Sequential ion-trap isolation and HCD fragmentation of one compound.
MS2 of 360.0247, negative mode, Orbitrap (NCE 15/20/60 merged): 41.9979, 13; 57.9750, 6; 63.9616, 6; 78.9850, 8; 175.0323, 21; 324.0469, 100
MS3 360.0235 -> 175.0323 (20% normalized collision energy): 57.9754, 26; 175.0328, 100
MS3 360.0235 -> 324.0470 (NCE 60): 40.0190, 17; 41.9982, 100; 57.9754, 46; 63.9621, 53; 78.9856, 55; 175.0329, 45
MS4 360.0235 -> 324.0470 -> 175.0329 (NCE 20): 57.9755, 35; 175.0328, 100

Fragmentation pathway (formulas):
C13H15ClN3O3S2- -(ClH)-> C13H14N3O3S2- -(C4H7NO3S)-> C9H7N2S-
{"adduct": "[M+Cl]-", "formula": "C13H15N3O3S2", "smiles": "CS(=O)(=O)CCNC(=O)Nc1cc(-c2ccccc2)ns1"}
